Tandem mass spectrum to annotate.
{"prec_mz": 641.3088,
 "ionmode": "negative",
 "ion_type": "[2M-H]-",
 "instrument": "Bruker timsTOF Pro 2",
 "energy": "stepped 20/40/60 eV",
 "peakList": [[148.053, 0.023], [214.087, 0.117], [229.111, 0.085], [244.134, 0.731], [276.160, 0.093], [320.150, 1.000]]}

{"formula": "C17H23NO5", "groups": "carboxylic acid, amide, methoxy, benzene ring, pyrrolidine", "smiles": "COc1c(C)cc(C(=O)N2CC(OC)CC2CC(=O)O)cc1C", "name": "2-[4-methoxy-1-(4-methoxy-3,5-dimethylbenzoyl)pyrrolidin-2-yl]acetic acid"}
